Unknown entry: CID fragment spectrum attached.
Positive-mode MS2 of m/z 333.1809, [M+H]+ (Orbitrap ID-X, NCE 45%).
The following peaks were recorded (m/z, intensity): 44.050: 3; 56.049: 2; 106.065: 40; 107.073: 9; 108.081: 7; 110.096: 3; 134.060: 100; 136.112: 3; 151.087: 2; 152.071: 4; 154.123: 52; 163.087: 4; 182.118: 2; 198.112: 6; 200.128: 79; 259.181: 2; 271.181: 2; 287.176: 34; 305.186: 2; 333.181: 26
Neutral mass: 332.1736
Which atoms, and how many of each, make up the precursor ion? C18H25N2O4+
Formula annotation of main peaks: 200.128 C10H18NO3+, 154.123 C9H16NO+, 134.060 C8H8NO+
What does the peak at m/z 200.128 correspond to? C10H18NO3+
Loss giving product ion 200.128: C8H7NO
Determine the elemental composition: C18H24N2O4
Rings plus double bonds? 8
What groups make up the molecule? carboxylic acid; amide; pyridine; piperidine
Write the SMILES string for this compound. Cc1ccncc1CC(=O)N1CCC(C2CCC(C(=O)O)O2)CC1
